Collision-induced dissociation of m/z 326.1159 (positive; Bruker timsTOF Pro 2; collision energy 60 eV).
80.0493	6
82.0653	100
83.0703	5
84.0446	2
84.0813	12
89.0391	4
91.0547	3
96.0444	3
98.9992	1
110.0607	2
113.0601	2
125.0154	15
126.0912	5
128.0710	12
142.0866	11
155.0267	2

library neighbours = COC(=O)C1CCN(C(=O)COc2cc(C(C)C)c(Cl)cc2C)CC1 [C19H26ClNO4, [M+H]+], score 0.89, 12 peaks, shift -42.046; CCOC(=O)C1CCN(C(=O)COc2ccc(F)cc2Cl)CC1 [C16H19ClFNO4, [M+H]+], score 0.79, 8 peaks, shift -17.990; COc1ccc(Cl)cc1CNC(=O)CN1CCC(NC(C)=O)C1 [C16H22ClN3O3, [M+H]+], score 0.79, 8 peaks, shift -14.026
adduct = [M+H]+
formula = C16H20ClNO4
diagnostic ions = 125.0154 = chlorobenzyl; 84.0813 = tetrahydropyridinium (piperidine type)
smiles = COC(=O)C1CCN(C(=O)COc2c(C)cccc2Cl)CC1
